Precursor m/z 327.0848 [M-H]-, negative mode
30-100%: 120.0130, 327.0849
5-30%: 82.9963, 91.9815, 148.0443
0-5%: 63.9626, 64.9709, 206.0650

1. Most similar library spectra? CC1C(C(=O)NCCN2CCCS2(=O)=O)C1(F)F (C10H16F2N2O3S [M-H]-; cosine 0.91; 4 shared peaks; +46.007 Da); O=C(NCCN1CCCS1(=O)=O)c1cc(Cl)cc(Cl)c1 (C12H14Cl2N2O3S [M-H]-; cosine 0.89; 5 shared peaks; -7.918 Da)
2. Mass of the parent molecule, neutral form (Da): 328.0915
3. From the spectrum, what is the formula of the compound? C14H20N2O3S2
4. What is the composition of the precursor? C14H19N2O3S2-
5. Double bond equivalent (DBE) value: 6
6. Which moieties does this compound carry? amide; sulfonamide; thiophene
7. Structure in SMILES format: s1cccc1C(NC(=O)CCN1CCCS1(=O)=O)C1CC1
8. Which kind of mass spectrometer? Bruker timsTOF Pro 2
9. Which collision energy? stepped 20/40/60 eV
10. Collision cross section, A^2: 171.7
